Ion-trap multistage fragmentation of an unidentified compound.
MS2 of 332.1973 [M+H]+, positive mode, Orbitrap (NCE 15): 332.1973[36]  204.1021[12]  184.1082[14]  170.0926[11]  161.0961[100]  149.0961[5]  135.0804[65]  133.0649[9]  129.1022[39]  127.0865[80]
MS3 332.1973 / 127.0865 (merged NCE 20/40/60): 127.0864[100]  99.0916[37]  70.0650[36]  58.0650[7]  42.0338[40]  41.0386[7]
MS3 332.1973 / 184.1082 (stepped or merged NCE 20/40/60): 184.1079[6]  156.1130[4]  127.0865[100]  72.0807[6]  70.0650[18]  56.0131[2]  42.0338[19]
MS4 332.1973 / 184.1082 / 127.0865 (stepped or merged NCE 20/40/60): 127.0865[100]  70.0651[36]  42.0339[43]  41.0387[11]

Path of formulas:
C18H26N3O3+, minus C12H15NO2 gives C6H11N2O+
C18H26N3O3+, minus C10H12O gives C8H14N3O2+, minus C2H3NO gives C6H11N2O+
Give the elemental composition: C18H25N3O3
Structure, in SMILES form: O=C(NC1CC1c1ccc(OCC)cc1)N1CC(=O)N(C)C(C)C1
